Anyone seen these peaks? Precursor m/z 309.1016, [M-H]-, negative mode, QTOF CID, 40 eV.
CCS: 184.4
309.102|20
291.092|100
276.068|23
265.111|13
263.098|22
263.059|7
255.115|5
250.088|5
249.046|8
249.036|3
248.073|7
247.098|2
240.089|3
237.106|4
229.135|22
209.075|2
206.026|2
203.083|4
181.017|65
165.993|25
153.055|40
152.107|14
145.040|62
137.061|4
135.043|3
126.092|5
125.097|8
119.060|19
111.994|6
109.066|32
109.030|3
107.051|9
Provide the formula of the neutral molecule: C15H19ClN2O3
What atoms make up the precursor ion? C15H18ClN2O3-
In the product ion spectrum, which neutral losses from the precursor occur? H2O (water) to 291.092
Which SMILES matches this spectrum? CC(NC(=O)C1CCC(C(=O)O)CC1)c1ccc(Cl)cn1
